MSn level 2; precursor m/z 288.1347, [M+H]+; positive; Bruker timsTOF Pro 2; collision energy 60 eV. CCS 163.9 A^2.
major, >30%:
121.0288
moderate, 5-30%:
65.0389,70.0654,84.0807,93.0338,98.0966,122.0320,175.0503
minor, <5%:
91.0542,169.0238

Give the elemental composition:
C15H17N3O3
Annotation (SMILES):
O=C(COc1ccccc1-c1nnco1)N1CCCCC1
